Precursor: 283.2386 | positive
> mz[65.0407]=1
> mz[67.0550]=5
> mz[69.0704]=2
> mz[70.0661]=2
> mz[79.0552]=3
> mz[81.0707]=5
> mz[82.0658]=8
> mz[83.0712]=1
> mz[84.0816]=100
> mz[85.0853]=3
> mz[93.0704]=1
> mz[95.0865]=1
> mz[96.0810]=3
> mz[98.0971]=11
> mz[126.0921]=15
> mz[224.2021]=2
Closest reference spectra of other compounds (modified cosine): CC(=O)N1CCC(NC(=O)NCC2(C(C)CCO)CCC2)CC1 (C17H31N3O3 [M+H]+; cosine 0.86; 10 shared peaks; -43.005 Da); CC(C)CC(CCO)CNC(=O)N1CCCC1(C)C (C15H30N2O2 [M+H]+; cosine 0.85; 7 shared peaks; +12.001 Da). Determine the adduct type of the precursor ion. [M+H]+. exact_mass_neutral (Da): 282.2307. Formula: C16H30N2O2. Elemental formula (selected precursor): C16H31N2O2+. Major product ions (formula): 126.0921 C7H12NO+, 98.0971 C6H12N+, 84.0816 C5H10N+, 82.0658 C5H8N+, 81.0707 C6H9+, 79.0552 C6H7+, 67.0550 C5H7+. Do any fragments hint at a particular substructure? 84.0816 = tetrahydropyridinium (piperidine type). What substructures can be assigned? amide; tertiary amine; piperidine. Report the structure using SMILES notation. C(CCN1CCCC(NC(C)=O)C1)CC1CCOCC1. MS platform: Bruker timsTOF Pro 2. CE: 60 eV. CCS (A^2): 171.0.
